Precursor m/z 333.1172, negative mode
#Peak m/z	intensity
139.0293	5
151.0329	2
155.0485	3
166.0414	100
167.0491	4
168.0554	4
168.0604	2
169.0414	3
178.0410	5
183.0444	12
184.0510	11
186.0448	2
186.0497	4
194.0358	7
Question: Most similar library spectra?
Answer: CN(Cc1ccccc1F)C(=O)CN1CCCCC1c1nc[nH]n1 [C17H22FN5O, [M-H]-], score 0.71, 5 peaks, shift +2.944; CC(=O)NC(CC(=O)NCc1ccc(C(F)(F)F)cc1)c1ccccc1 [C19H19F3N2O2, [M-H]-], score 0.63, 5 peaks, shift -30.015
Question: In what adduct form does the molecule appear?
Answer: [M-H]-
Question: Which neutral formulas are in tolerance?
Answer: C16H16F2N4O2 (+1.0 ppm), C10H22Cl2F2N6 (-1.9 ppm), C14H26Cl2F2O2 (-9.9 ppm); 70 CHNOPSFCl formulas within 10 ppm
Question: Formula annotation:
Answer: C16H16F2N4O2
Question: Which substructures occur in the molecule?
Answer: amide, nitrile, benzene ring, pyridine
Question: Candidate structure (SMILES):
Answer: c1cc2ncc(C#N)c(NCCC(=O)N(C)C)c2cc1OC(F)F
Question: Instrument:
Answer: Bruker timsTOF Pro 2
Question: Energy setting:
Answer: 60 eV
Question: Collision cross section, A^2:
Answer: 173.9
